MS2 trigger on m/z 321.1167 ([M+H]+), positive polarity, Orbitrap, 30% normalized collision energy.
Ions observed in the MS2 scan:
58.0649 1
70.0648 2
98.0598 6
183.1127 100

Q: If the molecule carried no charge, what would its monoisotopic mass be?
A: 320.1096
Q: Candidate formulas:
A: C12H15F3N4O3 (-0.6 ppm), C7H16ClF3N8O (+2.0 ppm), C9H22ClFN4O3S (+2.8 ppm), C15H23ClFO2P (-4.4 ppm), C7H19ClF2N8S (-4.9 ppm); 31 CHNOPSFCl formulas within 5 ppm
Q: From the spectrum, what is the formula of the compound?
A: C12H15F3N4O3
Q: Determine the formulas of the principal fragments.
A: 183.1127 C9H15N2O2+, 98.0598 C5H8NO+
Q: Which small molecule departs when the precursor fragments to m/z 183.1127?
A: C3HF3N2O
